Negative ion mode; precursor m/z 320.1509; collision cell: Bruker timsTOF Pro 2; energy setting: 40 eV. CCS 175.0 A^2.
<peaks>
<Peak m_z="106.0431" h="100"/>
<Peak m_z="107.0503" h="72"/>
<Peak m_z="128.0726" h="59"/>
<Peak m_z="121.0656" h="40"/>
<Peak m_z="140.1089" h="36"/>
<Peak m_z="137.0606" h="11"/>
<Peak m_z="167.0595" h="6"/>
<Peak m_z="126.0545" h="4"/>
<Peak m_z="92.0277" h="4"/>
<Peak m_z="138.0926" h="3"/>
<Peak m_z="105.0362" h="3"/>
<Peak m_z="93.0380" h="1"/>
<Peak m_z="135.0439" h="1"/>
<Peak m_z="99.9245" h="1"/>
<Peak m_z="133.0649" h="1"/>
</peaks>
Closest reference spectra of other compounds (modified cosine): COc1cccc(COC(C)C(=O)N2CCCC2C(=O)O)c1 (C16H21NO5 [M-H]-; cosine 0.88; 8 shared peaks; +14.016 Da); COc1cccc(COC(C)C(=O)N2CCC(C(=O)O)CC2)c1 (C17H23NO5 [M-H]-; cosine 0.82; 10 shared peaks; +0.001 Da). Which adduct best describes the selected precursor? [M-H]-. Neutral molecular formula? C17H23NO5. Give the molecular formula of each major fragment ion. 167.0595 C8H9NO3-; 140.1089 C8H14NO-; 137.0606 C8H9O2-; 128.0726 C6H10NO2-; 121.0656 C8H9O-; 107.0503 C7H7O-; 106.0431 C7H6O-; 92.0277 C6H4O-. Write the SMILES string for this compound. COc1cccc(COC(C)C(=O)N2CCCCC2C(=O)O)c1.
